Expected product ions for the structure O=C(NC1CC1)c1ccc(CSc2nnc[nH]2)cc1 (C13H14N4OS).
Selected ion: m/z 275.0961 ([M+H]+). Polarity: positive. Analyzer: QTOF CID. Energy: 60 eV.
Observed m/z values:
    m/z (Th)            I
=========================
     157.066         0.06
     146.062         0.06
     144.082         0.06
     129.057         0.08
     128.061         0.13
     127.054         0.24
     121.011         0.38
     117.072         0.07
     105.033         0.07
     103.043         0.12
     101.038         0.06
      90.047         1.00
      89.040         0.70
      80.053         0.06
      79.055         0.06
      75.025         0.07
